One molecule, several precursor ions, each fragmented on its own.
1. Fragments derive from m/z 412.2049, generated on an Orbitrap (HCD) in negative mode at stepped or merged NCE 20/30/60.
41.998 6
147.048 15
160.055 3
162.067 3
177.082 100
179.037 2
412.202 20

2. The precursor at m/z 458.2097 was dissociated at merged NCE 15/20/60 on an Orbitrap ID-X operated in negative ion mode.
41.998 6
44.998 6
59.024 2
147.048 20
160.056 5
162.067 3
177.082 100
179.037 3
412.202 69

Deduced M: 413.2122 from 412.2049 as [M-H]-, 413.2115 from 458.2097 as [M+HCOO]-.
FORMULA: C23H28FN3O3
FRAGMENTS: from the [M-H]- precursor, 41.998 CNO-
SMILES: COc1ccc(C(NC(=O)NCCc2c[nH]c3ccc(F)cc23)C(C)C)cc1OC
NAME: 1-[1-(3,4-dimethoxyphenyl)-2-methylpropyl]-3-[2-(5-fluoro-1H-indol-3-yl)ethyl]urea
